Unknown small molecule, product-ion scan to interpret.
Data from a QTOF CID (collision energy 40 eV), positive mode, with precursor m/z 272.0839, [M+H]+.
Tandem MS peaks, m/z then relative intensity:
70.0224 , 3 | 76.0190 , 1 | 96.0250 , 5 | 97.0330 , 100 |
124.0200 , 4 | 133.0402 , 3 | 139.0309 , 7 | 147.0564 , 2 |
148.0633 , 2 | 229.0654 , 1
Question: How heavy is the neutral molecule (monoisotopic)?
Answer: 271.0757
Question: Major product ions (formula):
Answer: 97.0330 C5H4FN+; 96.0250 C5H3FN+
Question: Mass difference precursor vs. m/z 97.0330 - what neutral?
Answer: C9H7N2O2
Question: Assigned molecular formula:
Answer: C14H10FN3O2
Question: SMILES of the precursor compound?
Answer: COc1ccc(-c2noc(-c3ccncc3F)n2)cc1
Question: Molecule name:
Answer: 3-fluoro-4-[3-(4-methoxyphenyl)-1,2,4-oxadiazol-5-yl]pyridine
